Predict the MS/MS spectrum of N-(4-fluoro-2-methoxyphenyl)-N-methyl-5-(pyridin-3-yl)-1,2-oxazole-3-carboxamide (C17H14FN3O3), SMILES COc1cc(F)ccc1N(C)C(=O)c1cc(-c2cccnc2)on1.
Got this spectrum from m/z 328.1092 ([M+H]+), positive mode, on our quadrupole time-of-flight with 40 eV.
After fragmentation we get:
79.042:408 106.030:151 138.036:213 139.044:237 140.051:245 146.048:113 154.067:165 155.075:153 167.038:999 173.035:156 219.057:159 268.088:377
CCS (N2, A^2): 185.3
